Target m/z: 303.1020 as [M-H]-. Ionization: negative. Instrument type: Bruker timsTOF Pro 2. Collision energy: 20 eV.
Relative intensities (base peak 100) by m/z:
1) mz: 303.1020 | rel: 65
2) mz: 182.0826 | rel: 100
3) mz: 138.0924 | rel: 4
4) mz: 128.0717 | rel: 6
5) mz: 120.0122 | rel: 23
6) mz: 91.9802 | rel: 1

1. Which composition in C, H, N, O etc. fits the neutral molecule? C12H20N2O5S
2. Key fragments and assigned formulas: 182.0826 C9H12NO3-, 128.0717 C6H10NO2-, 120.0122 C3H6NO2S-
3. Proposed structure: CC1(C(=O)O)CCN(C(=O)CCN2CCCS2(=O)=O)C1
4. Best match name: 1-[3-(1,1-dioxo-1lambda6,2-thiazolidin-2-yl)propanoyl]-3-methylpyrrolidine-3-carboxylic acid
